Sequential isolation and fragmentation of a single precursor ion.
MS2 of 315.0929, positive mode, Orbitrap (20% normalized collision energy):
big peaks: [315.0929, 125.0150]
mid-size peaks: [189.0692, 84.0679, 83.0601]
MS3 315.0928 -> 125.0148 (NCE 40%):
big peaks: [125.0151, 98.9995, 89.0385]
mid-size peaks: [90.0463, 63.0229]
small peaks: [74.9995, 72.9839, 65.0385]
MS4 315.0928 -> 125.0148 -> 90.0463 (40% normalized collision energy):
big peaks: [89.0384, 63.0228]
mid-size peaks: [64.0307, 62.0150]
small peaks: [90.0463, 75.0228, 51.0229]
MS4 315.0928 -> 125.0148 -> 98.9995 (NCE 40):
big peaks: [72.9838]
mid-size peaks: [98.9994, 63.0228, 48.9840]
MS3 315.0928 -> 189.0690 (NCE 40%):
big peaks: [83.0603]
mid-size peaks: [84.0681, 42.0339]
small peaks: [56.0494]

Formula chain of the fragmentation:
C14H20ClN2O2S+ -(C7H14N2O2S)-> C7H6Cl+ -(Cl)-> C7H6+
C14H20ClN2O2S+ -(C7H14N2O2S)-> C7H6Cl+ -(C2H2)-> C5H4Cl+
C14H20ClN2O2S+ -(C7H7Cl)-> C7H13N2O2S+
Which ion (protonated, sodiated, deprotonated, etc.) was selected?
[M+H]+
Empirical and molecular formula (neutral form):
C14H19ClN2O2S
Enter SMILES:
O=S(=O)(C1CC1)N1CCN(Cc2ccc(Cl)cc2)CC1
